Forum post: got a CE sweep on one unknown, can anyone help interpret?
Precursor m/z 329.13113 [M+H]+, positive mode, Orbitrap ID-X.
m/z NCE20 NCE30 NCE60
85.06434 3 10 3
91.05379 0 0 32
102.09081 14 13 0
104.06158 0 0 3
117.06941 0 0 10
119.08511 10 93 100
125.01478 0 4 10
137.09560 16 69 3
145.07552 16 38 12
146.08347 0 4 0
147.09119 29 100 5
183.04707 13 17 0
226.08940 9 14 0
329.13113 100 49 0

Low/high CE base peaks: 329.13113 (C18H21N2O2S+) / 119.08511 (C9H11+).
Q: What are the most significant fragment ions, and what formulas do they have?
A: 226.08940 C11H16NO2S+, 183.04707 C9H11O2S+, 147.09119 C9H11N2+, 145.07552 C9H9N2+, 119.08511 C9H11+
Q: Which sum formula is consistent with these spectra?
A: C18H20N2O2S
Q: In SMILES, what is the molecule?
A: Cc1cc(C)c(S(=O)(=O)N2CCN=C2c2ccccc2)c(C)c1
